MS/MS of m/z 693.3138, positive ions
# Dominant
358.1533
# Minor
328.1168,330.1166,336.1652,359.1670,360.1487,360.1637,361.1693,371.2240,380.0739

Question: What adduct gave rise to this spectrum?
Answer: [2M+Na]+
Question: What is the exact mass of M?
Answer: 335.1634
Question: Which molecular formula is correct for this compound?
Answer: C20H21N3O2
Question: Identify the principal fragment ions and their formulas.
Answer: 358.1533 C20H21N3NaO2+
Question: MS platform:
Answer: Bruker timsTOF Pro 2
Question: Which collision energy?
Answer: 20 eV
Question: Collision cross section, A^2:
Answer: 252.7
